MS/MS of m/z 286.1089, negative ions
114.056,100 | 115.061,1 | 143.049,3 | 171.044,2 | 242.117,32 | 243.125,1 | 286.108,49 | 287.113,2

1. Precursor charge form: [M-H]-
2. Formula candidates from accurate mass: C16H17NO4 (+1.5 ppm), C7H22N5O3PS (-6.7 ppm), C6H19Cl2N9 (+7.4 ppm), C7H16F3N7S (+7.6 ppm); 31 CHNOPSFCl formulas within 10 ppm
3. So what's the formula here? C16H17NO4
4. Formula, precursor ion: C16H16NO4-
5. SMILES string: O=C(O)C1CCCN1C(=O)CCc1cc2ccccc2o1
6. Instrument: Bruker timsTOF Pro 2
7. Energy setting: 20 eV
8. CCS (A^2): 172.8
